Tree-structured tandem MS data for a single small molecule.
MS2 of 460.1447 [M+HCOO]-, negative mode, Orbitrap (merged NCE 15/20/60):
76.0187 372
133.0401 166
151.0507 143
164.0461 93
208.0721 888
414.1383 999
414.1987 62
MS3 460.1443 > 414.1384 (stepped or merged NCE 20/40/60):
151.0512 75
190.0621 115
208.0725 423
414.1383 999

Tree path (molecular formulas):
C21H20F2N5O5- -(CH2O2)-> C20H18F2N5O3-
formula	C20H19F2N5O3
smiles	Cn1c(=O)c2cc(C(=O)NC3CCN(c4ccc(F)cc4F)C3)cnc2n(C)c1=O
